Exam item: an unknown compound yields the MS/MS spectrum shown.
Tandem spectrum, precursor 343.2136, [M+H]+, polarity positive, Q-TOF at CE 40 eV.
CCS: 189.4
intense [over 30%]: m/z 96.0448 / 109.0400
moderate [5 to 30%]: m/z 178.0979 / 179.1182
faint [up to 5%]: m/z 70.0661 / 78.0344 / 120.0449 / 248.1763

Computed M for [M+H]+: 343.2136 - 1.0073 = 342.2063
Mass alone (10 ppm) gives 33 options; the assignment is C19H26N4O2, error +2.2 ppm, RDBE 9.
How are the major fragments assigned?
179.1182 C10H15N2O+, loss of C9H12N2O
178.0979 C9H12N3O+, loss of C10H15NO
109.0400 C5H5N2O+, loss of C14H22N2O
96.0448 C5H6NO+, loss of C14H21N3O
Record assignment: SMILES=CCC(CC)n1ncc(C(=O)N2CCC(Oc3cccnc3)C2)c1C; formula=C19H26N4O2
